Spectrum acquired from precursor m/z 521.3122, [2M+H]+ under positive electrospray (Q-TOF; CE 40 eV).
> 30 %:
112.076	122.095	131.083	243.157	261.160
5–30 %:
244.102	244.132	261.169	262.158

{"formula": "C15H20N2O2", "fragments": "261.160 C15H21N2O2+; 244.132 C15H18NO2+; 122.095 C8H12N+; 112.076 C6H10NO+", "rdbe": "7", "smiles": "Cc1ccc(NC(=O)C2CCCCC(=O)N2)c(C)c1"}
